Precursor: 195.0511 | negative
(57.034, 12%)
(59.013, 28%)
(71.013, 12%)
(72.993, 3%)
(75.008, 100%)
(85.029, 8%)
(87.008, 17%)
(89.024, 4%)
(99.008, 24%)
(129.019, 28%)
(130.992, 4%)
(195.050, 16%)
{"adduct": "[M-H]-", "formula": "C6H12O7", "precursor_ion": "C6H11O7-", "fragments": "99.008 C4H3O3-, 75.008 C2H3O3-, 59.013 C2H3O2-", "diagnostic_ions": "59.013 = acetate or sugar cross-ring ion", "smiles": "O=C(O)C(O)C(O)C(O)C(O)CO", "name": "gluconic acid", "reported_from": "Escherichia coli, Arabidopsis thaliana, among others", "instrument": "Orbitrap ID-X", "collision_energy": "30% (normalized)"}
